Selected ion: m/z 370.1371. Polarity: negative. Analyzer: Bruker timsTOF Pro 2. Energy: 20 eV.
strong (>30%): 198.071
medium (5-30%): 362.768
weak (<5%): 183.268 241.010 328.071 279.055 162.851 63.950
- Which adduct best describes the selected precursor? [M-H]-
- What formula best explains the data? C20H19F2N3O2
- Common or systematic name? N-[1-(3-cyanophenyl)ethyl]-2-(3,4-difluorophenyl)morpholine-4-carboxamide
- Structure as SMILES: c1cc(F)c(F)cc1C1CN(C(=O)NC(C)c2cccc(C#N)c2)CCO1
